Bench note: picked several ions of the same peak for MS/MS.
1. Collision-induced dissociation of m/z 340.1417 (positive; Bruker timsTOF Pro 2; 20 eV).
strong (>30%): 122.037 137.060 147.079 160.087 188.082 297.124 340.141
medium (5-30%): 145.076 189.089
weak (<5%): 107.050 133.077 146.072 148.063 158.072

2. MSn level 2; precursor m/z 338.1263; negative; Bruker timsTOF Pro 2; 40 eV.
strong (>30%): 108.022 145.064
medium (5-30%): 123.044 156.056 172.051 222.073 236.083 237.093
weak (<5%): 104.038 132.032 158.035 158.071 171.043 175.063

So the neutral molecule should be 339.1344 from 340.1417 as [M+H]+; 339.1336 from 338.1263 as [M-H]-.
Formula	C17H17N5O3
Fragments	from the [M-H]- precursor, 123.044 C7H7O2-
Smiles	COc1ccccc1OCC(=O)Nc1cccc(-n2nnnc2C)c1
